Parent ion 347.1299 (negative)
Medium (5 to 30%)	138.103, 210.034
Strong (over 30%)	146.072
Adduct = [M-H]-
Neutral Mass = 348.1368
Formula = C15H20N6O2S
Smiles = c1c(C(C)(C)C)n[nH]c1NS(=O)(=O)c1cnc2c(c1)c(C)nn2C
Instrument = Bruker timsTOF Pro 2
Collision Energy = 60 eV
Ccs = 251.8
